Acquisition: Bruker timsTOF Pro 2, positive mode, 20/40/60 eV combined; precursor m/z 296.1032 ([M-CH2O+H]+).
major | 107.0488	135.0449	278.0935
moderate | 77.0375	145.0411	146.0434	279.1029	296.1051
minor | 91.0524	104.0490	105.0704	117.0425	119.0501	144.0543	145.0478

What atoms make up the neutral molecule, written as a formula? C17H15N3O4. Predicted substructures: amide; methoxy; benzene ring. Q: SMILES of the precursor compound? COc1ccccc1OCC(=O)Nc1nonc1-c1ccccc1.
